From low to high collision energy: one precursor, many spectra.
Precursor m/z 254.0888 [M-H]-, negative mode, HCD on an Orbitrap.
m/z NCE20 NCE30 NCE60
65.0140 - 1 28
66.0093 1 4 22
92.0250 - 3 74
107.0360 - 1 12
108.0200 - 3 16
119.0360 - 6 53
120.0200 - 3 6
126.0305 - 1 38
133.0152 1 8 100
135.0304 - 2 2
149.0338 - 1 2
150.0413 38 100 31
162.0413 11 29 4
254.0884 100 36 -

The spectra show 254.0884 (C9H12N5O4-) as the strongest signal at low energy, with 133.0152 (C5HN4O-) taking its place at high energy.
1. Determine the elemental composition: C9H13N5O4
2. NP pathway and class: Alkaloids / Pseudoalkaloids
3. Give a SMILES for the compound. Nc1nc(=O)c2ncn(COC(CO)CO)c2[nH]1
4. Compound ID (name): Ganciclovir
